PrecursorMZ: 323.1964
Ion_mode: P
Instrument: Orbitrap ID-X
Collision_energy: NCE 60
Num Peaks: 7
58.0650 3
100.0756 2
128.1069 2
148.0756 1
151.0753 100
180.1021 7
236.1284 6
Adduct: [M+H]+
Neutral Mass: 322.1893
Precursor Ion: C17H27N2O4+
Neutral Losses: C4H9NO (morpholine) to 236.1284
Formula: C17H26N2O4
Rdbe: 6
Groups: amide, methoxy, tertiary amine, benzene ring, morpholine
Smiles: COc1ccc(CC(=O)NCCCN2CCOCC2)cc1OC
